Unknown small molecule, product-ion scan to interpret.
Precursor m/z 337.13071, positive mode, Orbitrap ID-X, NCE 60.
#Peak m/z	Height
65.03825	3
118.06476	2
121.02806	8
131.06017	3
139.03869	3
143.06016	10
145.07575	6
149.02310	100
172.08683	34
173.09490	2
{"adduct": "[M+H]+", "formula": "C18H16N4O3", "smiles": "Cn1cc(-c2ccc(CNC(=O)c3ccc4c(c3)OCO4)cn2)cn1"}
